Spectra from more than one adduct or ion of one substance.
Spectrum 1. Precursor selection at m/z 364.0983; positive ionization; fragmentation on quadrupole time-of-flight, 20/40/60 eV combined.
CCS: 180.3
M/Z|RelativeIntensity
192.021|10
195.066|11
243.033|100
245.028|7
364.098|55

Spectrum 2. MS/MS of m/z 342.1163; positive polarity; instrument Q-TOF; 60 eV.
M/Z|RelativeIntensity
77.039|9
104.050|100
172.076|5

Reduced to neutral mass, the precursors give 341.1091 from 364.0983 as [M+Na]+; 341.1090 from 342.1163 as [M+H]+.
Which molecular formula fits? C19H19NO3S
Main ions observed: from the [M+H]+ precursor, 172.076 C11H10NO+; 77.039 C6H5+
What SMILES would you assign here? COc1cccc(CS(=O)Cc2nc(-c3ccccc3)oc2C)c1
